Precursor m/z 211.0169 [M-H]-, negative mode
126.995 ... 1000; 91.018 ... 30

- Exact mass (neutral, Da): 212.0240
- Formula: C10H9ClO3
- Precursor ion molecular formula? C10H8ClO3-
- Assign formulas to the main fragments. 126.995 C6H4ClO-, 91.018 C6H3O-
- Number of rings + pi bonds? 6
- What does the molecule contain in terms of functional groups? carboxylic acid; benzene ring; aryl chloride
- Compound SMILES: O=C(O)C1(Oc2ccc(Cl)cc2)CC1
- Which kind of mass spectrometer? Orbitrap ID-X
- Which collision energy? NCE 60%
